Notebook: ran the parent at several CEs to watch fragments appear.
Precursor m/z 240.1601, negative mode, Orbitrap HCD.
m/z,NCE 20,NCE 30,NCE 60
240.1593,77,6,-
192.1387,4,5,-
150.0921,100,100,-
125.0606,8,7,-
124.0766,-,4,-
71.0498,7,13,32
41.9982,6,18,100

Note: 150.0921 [C9H12NO-] is the top peak at low CE, replaced by 41.9982 [CNO-] once the energy is high.
1. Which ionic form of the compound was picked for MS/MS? [M-H]-
2. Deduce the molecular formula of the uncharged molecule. C13H23NO3
3. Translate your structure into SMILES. CC(=CC=CC)C(=O)NC(CO)C(C)(O)CC
